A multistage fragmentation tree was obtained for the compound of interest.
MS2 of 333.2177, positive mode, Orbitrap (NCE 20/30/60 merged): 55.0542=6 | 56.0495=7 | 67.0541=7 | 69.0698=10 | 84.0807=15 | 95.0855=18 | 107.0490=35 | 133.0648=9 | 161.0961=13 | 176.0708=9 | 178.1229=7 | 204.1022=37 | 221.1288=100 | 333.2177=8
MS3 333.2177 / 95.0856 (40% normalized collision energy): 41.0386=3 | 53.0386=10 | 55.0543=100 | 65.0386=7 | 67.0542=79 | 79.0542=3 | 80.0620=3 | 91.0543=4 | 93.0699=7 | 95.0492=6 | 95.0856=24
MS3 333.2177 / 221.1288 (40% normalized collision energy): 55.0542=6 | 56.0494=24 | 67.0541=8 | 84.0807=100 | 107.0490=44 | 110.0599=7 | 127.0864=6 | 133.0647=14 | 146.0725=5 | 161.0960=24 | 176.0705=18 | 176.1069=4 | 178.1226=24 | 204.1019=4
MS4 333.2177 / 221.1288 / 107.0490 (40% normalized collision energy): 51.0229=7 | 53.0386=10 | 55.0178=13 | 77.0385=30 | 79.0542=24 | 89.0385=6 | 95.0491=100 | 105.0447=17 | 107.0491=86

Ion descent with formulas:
C19H29N2O3+, minus C12H18N2O3 gives C7H11+
C19H29N2O3+, minus C7H12O gives C12H17N2O2+, minus C5H10N2O gives C7H7O+
What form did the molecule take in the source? [M+H]+. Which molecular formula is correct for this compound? C19H28N2O3. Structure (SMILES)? CC1(C)CC(NC(=O)N2CCC(c3ccc(O)cc3)CC2)CCO1.
